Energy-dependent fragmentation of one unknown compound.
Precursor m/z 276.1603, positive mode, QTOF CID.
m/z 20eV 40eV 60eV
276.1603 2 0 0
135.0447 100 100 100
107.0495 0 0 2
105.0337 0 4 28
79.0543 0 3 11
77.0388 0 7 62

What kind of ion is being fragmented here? [M+H]+. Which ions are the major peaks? 135.0447 C8H7O2+, 105.0337 C7H5O+, 79.0543 C6H7+, 77.0388 C6H5+. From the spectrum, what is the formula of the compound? C16H21NO3. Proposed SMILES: CC1(C)C(NCc2ccc3c(c2)OCO3)C2CCOC21. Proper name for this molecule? N-[(1,3-dioxaindan-5-yl)methyl]-7,7-dimethyl-2-oxabicyclo[3.2.0]heptan-6-amine.
